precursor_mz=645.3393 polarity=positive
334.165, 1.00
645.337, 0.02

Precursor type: [2M+Na]+. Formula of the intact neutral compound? C17H21N5O. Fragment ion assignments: 334.165 C17H21N5NaO+. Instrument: Bruker timsTOF Pro 2. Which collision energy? 20 eV. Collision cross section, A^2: 270.4.
